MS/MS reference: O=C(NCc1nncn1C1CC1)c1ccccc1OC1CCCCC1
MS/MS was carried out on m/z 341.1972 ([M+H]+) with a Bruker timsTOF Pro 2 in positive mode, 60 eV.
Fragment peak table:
185.097  5 = C13H13O+; 139.098  26 = C6H11N4+; 131.049  9 = C9H7O+; 122.072  41 = C6H8N3+; 121.029  100 = C7H5O2+; 110.072  76 = C5H8N3+; 107.049  7 = C7H7O+; 97.051  9 = C3H5N4+; 93.034  30 = C6H5O+; 91.054  4 = C7H7+; 82.040  8 = C3H4N3+; 70.040  9 = C2H4N3+; 65.039  7 = C5H5+.
CCS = 185.9
